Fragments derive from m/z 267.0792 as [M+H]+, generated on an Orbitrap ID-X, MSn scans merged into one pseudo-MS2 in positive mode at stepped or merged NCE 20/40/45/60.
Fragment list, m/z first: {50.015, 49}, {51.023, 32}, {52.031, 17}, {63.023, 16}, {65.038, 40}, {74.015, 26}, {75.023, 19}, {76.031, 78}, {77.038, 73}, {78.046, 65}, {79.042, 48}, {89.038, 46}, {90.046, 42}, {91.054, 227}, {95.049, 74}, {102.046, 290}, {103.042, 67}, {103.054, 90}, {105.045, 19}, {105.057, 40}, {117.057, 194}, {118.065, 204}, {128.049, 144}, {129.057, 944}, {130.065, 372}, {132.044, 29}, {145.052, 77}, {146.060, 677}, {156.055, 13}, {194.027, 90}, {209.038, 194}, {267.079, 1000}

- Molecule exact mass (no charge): 266.0725
- For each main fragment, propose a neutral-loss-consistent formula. 209.038 C9H9N2O2S+, 194.027 C9H8NO2S+, 130.065 C9H8N+, 129.057 C9H7N+, 128.049 C9H6N+, 77.038 C6H5+
- Precursor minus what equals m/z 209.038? C3H6O
- Deduce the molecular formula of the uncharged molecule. C12H14N2O3S
- Contained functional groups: methoxy, sulfonamide, benzene ring, pyridine
- Structure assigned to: N-(2-methoxyethyl)isoquinoline-5-sulfonamide
- Canonical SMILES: n1ccc2c(S(=O)(=O)NCCOC)cccc2c1
